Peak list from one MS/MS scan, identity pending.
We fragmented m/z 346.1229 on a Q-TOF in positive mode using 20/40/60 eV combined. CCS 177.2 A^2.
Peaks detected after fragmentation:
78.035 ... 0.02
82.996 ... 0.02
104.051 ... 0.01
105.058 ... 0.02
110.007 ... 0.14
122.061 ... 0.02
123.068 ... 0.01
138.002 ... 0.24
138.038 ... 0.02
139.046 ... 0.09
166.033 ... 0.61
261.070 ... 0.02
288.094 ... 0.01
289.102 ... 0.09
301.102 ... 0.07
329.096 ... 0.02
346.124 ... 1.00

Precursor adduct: [M+H]+. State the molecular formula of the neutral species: C17H19N3O3S. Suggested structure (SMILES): CCSc1ccc(C(=O)Nc2ccc(OCC(N)=O)cc2C)cn1.
